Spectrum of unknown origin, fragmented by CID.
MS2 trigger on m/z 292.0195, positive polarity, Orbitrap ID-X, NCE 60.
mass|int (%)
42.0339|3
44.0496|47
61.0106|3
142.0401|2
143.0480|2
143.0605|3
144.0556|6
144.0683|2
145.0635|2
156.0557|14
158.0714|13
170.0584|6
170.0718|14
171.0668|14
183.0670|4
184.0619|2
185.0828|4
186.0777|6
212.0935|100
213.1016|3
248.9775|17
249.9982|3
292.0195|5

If [M+H]+ is correct, the neutral compound is 292.0195 - 1.0073 = 291.0122 Da.
Elemental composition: C11H10BrN5, +0.9 ppm, RDBE 9.
Fragment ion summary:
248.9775 C9H6BrN4+, loss of C2H5N
212.0935 C11H10N5+, loss of hydrogen bromide (BrH)
186.0777 C9H8N5+, loss of C2H3Br
185.0828 C10H9N4+, loss of CH2BrN
183.0670 C10H7N4+, loss of CH4BrN
171.0668 C9H7N4+, loss of C2H4BrN
170.0584 C9H6N4+, loss of C2H5BrN
144.0556 C8H6N3+, loss of C3H5BrN2
44.0496 C2H6N+, loss of C9H5BrN4
Taken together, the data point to brimonidine (C11H10BrN5; Brc1c(NC2=NCCN2)ccc2nccnc12).
Into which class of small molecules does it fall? Diazanaphthalenes / Benzodiazines
